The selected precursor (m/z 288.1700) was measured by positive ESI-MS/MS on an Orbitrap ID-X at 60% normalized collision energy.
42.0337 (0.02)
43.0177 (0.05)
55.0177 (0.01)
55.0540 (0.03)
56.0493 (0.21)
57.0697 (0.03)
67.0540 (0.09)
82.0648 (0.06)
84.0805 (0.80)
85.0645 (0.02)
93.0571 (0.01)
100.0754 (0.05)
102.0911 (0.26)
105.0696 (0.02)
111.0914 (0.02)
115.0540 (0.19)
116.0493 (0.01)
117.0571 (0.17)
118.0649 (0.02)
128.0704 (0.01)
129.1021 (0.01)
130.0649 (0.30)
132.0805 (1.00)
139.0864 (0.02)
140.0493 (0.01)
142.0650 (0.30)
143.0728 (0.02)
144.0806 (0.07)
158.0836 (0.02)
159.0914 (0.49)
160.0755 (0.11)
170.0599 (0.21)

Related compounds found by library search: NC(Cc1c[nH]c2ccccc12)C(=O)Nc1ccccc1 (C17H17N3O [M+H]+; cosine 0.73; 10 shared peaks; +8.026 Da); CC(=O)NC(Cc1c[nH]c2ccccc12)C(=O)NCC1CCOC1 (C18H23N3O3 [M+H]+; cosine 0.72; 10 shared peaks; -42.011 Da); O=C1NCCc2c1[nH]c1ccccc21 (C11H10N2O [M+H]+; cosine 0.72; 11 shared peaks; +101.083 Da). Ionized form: [M+H]+. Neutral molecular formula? C16H21N3O2. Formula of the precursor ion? C16H22N3O2+. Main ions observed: 159.0914 C10H11N2+, 142.0650 C10H8N+, 132.0805 C9H10N+, 130.0649 C9H8N+, 84.0805 C5H10N+. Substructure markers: 159.0914 = tryptophan immonium, 130.0649 = indolylmethyl (quinolinium), 84.0805 = tetrahydropyridinium (piperidine type). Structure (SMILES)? C(N)(Cc1c[nH]c2ccccc12)C(=O)N1CCCC(O)C1.
